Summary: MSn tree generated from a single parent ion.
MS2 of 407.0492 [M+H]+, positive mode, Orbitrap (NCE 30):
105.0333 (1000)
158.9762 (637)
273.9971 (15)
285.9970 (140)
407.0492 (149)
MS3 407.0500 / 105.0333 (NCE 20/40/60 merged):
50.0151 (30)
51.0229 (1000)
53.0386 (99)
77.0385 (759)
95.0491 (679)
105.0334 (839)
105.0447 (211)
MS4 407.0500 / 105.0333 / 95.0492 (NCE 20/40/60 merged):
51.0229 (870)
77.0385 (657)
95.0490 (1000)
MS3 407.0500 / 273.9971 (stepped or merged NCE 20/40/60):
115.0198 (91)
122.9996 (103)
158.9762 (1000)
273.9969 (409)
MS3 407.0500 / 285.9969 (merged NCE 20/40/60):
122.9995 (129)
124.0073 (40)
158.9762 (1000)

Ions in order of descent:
C18H17Cl2N4OS+, minus C11H12Cl2N4S gives C7H5O+
C18H17Cl2N4OS+, minus C8H7NO gives C10H10Cl2N3S+
C18H17Cl2N4OS+, minus C7H7NO gives C11H10Cl2N3S+
Neutral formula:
C18H16Cl2N4OS
Proposed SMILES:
Cn1c(CNC(=O)c2ccccc2)nnc1SCc1ccc(Cl)c(Cl)c1
